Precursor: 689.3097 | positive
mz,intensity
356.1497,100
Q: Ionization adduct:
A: [2M+Na]+
Q: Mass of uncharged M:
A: 333.1601
Q: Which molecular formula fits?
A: C16H20FN5O2
Q: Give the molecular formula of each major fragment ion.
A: 356.1497 C16H20FN5NaO2+
Q: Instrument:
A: Bruker timsTOF Pro 2
Q: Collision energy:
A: 40 eV
Q: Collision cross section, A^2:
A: 237.1
